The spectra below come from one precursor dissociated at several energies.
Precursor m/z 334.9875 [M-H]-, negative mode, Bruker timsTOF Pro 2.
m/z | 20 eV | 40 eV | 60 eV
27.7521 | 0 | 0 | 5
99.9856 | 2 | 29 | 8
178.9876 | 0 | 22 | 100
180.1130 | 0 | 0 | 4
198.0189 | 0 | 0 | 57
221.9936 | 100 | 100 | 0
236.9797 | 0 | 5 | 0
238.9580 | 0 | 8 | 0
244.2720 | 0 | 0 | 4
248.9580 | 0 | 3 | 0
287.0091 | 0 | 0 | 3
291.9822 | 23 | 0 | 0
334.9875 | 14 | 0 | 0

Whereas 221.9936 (C8H4ClF3NO-) is the most intense fragment under gentle conditions, 178.9876 (C7H3ClF3-) prevails under harsh ones.
1. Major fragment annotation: 221.9936 C8H4ClF3NO-, 178.9876 C7H3ClF3-, 99.9856 C3H2NOS-
2. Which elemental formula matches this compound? C12H8ClF3N2O2S
3. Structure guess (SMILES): O=C(NCc1csc(=O)[nH]1)c1ccc(Cl)c(C(F)(F)F)c1
